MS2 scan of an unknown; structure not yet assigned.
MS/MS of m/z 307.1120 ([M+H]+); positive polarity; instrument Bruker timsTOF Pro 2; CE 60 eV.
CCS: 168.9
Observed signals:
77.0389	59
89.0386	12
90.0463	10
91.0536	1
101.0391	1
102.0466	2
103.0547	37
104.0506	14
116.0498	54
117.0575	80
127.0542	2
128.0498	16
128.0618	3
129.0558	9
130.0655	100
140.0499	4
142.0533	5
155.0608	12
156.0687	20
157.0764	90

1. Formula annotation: C15H18N2O3S
2. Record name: 3-{[(oxolan-2-yl)methanesulfonyl]methyl}-1-phenyl-1H-pyrazole
3. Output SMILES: O=S(=O)(Cc1ccn(-c2ccccc2)n1)CC1CCCO1
